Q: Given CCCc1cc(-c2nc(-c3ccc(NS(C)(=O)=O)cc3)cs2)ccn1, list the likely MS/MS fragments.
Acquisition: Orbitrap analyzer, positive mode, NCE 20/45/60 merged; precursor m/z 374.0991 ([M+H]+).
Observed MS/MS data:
mz|Relative
266.076|6
268.104|27
295.115|100
374.100|26
